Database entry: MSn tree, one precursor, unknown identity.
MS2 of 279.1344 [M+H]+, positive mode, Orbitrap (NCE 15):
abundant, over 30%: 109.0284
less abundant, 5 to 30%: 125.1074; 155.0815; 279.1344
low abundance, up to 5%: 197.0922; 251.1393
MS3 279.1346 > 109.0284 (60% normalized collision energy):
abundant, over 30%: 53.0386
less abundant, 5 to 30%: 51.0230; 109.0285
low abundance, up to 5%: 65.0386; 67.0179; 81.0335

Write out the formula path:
C14H19N2O4+ -(C8H14N2O2)-> C6H5O2+
1. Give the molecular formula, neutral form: C14H18N2O4
2. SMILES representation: O=C1CC(N(CCC)C(=O)c2occc2C)C(=O)N1C
